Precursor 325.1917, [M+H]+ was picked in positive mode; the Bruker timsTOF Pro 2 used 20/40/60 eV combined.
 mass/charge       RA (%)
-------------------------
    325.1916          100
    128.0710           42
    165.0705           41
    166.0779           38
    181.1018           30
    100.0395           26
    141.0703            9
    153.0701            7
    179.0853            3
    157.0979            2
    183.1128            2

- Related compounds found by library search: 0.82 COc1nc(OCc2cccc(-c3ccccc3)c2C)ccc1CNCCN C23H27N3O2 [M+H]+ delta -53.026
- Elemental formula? C20H24N2O2
- Major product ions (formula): 181.1018 C14H13+, 179.0853 C14H11+, 166.0779 C13H10+, 165.0705 C13H9+, 153.0701 C12H9+, 141.0703 C11H9+, 128.0710 C6H10NO2+, 100.0395 C4H6NO2+
- Substructures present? tertiary amine, carbamate, benzene ring, pyrrolidine
- Assigned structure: O=C1OCCN1CCCN1CCCC1c1cccc2ccccc12
